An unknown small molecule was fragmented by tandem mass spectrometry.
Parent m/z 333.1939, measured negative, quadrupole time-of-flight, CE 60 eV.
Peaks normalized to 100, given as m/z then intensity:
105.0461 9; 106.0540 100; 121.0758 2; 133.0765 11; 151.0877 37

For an [M-H]- ion, the uncharged species has mass 333.1939 + 1.0073 = 334.2012 Da.
Accurate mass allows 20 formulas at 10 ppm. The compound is C17H26N4O3 (+2.1 ppm, 7 rings plus double bonds).
Main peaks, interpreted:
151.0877 C8H11N2O-, loss of C9H14N2O2
133.0765 C8H9N2-, loss of C9H16N2O3
106.0540 C6H6N2-, loss of C11H19N2O3
105.0461 C6H5N2-, loss of C11H20N2O3
Candidate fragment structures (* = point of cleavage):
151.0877 *C1CCCOC1c1cn[nH]c1
Annotation: c1[nH]ncc1C1OCCCC1CNC(=O)N1CCC2CCC(O)C21, C17H26N4O3
